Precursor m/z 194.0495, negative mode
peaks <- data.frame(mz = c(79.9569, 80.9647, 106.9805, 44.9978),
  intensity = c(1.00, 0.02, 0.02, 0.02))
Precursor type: [M-H]-. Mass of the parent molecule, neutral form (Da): 195.0565. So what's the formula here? C6H13NO4S. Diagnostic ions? 79.9569 = SO3 radical anion. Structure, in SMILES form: O=S(=O)(O)CCN1CCOCC1. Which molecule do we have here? MES. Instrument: Orbitrap ID-X. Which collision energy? 60% (normalized).
